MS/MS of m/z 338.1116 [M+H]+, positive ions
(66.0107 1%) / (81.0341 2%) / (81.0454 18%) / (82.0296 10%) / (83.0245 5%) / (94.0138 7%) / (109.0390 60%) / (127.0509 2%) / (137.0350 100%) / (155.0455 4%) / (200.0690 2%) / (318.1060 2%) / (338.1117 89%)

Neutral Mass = 337.1038
Formula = C16H14F3N3O2
Smiles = COc1ccc(C(=O)N2CCCc3c2cccc3C(F)(F)F)nn1
Instrument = Bruker timsTOF Pro 2
Collision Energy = stepped 20/40/60 eV
Ccs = 172.0
